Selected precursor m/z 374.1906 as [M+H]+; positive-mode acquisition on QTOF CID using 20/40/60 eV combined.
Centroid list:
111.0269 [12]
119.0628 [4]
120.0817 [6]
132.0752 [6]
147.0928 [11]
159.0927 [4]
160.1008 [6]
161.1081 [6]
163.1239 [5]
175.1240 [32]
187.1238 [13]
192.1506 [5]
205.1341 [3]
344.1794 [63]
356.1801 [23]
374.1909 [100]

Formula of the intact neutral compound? C20H27N3O2S. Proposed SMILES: C1COCCC12c1ncn(CC)c1CCN2C(=O)CCc1ccc(C)s1.
